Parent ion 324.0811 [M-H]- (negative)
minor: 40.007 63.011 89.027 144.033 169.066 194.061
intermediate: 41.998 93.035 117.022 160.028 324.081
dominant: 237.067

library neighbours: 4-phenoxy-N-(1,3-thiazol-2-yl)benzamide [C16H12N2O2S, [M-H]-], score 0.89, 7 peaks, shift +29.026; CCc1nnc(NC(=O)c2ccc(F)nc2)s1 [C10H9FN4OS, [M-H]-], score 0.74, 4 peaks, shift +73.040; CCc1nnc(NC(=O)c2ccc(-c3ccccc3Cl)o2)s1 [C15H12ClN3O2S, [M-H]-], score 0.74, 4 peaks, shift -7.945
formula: C17H15N3O2S
diagnostic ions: 41.998 = cyanate
rdbe: 12
smiles: O=C(Nc1nnc(CC)s1)c1ccc(Oc2ccccc2)cc1
instrument: Orbitrap ID-X, MSn scans merged into one pseudo-MS2
collision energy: merged NCE 20/40/45/60
